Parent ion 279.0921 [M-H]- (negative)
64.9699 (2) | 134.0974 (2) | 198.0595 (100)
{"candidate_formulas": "C12H16N4O2S (-0.1 ppm), C10H10F2N8 (-1.0 ppm), C12H13F5N2 (-1.8 ppm), C9H17FN4O3S (-4.2 ppm); 14 CHNOPSFCl formulas within 5 ppm", "formula": "C12H16N4O2S", "precursor_ion": "C12H15N4O2S-", "rdbe": "7", "smiles": "Cc1ccc(S(=O)(=O)N(C)Cc2ncn[nH]2)c(C)c1", "instrument": "Orbitrap ID-X", "collision_energy": "NCE 30"}
